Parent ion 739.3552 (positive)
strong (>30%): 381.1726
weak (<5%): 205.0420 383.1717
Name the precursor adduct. [2M+Na]+. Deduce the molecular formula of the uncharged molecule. C19H26N4OS. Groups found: aniline nitrogen, urea, benzene ring, piperazine, thiazole. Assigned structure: Cc1cnc(C(C)CNC(=O)N2CCN(c3ccccc3C)CC2)s1. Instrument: Bruker timsTOF Pro 2. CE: 40 eV. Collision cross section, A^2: 276.3.
